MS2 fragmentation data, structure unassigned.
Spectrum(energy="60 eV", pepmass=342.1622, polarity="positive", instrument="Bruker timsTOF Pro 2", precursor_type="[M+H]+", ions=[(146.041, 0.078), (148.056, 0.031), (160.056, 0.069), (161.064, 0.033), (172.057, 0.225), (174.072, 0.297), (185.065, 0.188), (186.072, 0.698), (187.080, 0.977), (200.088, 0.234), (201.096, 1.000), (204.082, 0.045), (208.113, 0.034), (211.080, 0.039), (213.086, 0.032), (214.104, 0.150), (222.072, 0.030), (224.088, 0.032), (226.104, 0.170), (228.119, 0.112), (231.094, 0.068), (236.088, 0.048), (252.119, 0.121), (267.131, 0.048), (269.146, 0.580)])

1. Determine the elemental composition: C19H20FN3O2
2. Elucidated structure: NC(=O)C1(NC(=O)c2cc(C3CC3)nc3ccc(F)cc23)CCCC1
